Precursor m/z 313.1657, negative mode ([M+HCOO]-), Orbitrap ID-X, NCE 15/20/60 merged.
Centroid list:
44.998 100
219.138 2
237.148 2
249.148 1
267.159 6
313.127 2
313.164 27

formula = C15H24O4
smiles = C12CC(C)(C)CC1C(O)C1(O)COC(O)C13CC23C
